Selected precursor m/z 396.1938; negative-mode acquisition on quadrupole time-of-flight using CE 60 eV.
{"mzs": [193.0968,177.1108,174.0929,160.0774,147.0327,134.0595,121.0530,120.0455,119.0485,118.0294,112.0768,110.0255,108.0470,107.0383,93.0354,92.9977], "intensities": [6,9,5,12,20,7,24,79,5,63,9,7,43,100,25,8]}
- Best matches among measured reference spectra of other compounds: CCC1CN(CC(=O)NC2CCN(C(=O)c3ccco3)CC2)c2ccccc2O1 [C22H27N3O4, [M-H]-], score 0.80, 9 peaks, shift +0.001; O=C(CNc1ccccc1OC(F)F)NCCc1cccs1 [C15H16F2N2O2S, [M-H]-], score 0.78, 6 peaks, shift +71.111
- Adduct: [M-H]-
- Candidate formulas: C23H23N7 (-1.1 ppm), C22H27N3O4 (+2.3 ppm), C13H32N7O3PS (-3.6 ppm), C15H32N3O7P (+8.3 ppm), C12H28F5N7S (-9.1 ppm); 71 CHNOPSFCl formulas within 10 ppm
- Predicted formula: C22H27N3O4
- Give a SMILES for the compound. C1(NC(=O)CN2CC(C)(C)Oc3ccccc32)CCN(C(=O)c2ccco2)CC1
